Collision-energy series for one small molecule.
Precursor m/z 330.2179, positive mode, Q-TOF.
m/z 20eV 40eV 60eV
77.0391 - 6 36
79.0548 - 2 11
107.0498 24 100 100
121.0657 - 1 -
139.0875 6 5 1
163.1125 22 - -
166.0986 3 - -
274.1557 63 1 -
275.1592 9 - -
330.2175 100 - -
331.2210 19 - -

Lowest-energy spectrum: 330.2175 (C19H28N3O2+) on top. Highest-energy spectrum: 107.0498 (C7H7O+) on top.
Which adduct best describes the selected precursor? [M+H]+
Product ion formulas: 274.1557 C15H20N3O2+; 163.1125 C11H15O+; 107.0498 C7H7O+; 79.0548 C6H7+; 77.0391 C6H5+
Which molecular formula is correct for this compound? C19H27N3O2
Molecular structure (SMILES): c1(OC(C)(C)C)cccc(CN2CCCC(c3nnc(C)o3)C2)c1
Identity: 1-{[3-(tert-butoxy)phenyl]methyl}-3-(5-methyl-1,3,4-oxadiazol-2-yl)piperidine
